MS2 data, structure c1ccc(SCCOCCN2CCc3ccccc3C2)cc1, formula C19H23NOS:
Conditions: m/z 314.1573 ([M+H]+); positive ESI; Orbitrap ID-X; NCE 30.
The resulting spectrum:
(314.1572, 25) (C19H24NOS+)
(181.0681, 5) (C10H13OS+)
(160.1120, 42) (C11H14N+)
(137.0418, 100) (C8H9S+)
(135.0261, 11) (C8H7S+)
(109.0106, 4) (C6H5S+)
